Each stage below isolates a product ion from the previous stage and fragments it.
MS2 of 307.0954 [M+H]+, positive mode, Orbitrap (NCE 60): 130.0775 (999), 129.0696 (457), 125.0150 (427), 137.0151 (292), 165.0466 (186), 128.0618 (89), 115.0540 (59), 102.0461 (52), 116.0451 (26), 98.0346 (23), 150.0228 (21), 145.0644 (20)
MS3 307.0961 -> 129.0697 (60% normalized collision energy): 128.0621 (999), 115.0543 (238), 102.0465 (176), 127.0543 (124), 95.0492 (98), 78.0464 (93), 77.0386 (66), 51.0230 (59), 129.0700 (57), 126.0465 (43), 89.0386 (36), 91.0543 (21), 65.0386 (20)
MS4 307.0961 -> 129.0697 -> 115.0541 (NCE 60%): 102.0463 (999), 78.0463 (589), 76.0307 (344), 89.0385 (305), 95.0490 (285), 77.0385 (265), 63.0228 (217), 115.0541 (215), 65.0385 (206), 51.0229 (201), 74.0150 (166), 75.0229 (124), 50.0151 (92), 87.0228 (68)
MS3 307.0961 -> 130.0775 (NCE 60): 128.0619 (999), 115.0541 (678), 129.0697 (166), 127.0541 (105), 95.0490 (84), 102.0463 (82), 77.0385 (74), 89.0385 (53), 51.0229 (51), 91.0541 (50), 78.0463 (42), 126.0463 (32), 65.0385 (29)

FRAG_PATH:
C14H16ClN4O2+ -(C4H7ClN4O2)-> C10H9+ -(CH2)-> C9H7+
C14H16ClN4O2+ -(C4H6ClN4O2)-> C10H10+
FORMULA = C14H15ClN4O2
SMILES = O=C(NCc1n[nH]c(=O)[nH]1)C1(c2cccc(Cl)c2)CCC1
